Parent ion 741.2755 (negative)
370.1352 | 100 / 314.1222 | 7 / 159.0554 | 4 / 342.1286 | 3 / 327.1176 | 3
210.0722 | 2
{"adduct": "[2M-H]-", "formula": "C18H21N5O2S", "smiles": "Cc1c(C)c(C)c(S(=O)(=O)Nc2cccc(-c3nnn[nH]3)c2)c(C)c1C", "instrument": "Bruker timsTOF Pro 2", "collision_energy": "stepped 20/40/60 eV", "ccs": "249.0"}
